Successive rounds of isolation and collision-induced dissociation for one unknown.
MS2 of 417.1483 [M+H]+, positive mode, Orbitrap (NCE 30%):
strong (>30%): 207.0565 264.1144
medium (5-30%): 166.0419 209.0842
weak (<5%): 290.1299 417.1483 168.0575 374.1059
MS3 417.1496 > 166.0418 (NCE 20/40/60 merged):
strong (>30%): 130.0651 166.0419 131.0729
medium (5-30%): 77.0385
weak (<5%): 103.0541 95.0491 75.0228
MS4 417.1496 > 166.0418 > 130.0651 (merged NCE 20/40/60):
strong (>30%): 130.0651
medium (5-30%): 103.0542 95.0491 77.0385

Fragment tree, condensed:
C21H23ClFN4O2+ -(C12H14FN3O2)-> C9H9ClN+ -(ClH)-> C9H8N+
Q: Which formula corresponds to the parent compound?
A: C21H22ClFN4O2
Q: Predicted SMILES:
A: O=C(c1cc(N2CCNC2=O)ccc1F)N1CCCN(c2ccccc2Cl)CC1
